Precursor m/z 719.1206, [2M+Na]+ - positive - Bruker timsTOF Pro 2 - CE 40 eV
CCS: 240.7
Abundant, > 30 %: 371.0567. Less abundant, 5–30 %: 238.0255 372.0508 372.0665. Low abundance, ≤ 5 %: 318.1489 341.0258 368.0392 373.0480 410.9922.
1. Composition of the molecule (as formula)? C13H12F4N4OS
